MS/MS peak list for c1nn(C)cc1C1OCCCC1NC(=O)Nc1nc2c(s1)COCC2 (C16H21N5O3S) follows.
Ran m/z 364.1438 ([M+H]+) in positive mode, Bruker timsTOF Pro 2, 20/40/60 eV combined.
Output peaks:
95.0613 185
127.0333 365
137.0718 67
153.0124 466
157.0438 294
164.1190 42
165.1033 612
182.1297 999
183.0232 683
200.0492 39
208.1092 111
282.0924 89
364.1448 277
CCS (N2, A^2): 181.6
